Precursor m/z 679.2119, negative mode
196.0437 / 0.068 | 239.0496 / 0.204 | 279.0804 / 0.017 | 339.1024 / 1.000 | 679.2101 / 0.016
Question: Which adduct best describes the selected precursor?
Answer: [2M-H]-
Question: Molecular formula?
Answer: C15H20N2O5S
Question: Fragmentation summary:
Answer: 239.0496 C10H11N2O3S-, 196.0437 C9H10NO2S-
Question: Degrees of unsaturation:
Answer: 7
Question: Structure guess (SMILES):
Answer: CC(C)(CC(=O)O)NC(=O)c1ccc(S(=O)(=O)NC2CC2)cc1
Question: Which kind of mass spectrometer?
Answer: Bruker timsTOF Pro 2
Question: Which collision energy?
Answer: 20/40/60 eV combined
Question: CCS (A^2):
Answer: 241.0
